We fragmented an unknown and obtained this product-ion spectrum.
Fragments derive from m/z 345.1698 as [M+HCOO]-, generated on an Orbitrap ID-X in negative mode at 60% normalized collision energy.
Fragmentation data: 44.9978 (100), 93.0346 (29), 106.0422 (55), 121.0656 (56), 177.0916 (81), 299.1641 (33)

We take [M+HCOO]-, so the intact neutral weighs 345.1698 - 44.9982 = 300.1716 Da.
Within 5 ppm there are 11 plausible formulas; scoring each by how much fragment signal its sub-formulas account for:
C13H25N4O2P +0.3 ppm, 100%
C14H25ClN4O -0.3 ppm, 100%
C17H26F2S -2.4 ppm, 100%
C19H24O3 -3.2 ppm, 100%
Equal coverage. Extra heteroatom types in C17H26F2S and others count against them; C19H24O3 stands (-3.2 ppm, RDBE 8).
Fragment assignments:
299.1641 C19H23O3-, loss of formic acid from the adduct (CH2O2)
177.0916 C11H13O2-, loss of C9H12O3
121.0656 C8H9O-, loss of C12H16O4
106.0422 C7H6O-, loss of C13H19O4
93.0346 C6H5O-, loss of C14H20O4
The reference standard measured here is (+)-Centrolobol, C19H24O3, Oc1ccc(CCCCC(O)CCc2ccc(O)cc2)cc1.
The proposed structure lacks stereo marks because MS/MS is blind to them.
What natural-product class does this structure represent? Shikimates and Phenylpropanoids / Diarylheptanoids
Detected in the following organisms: Parthenocissus tricuspidata, Acer maximowiczianum, Centrolobium tomentosum, Centrolobium sclerophyllum and others
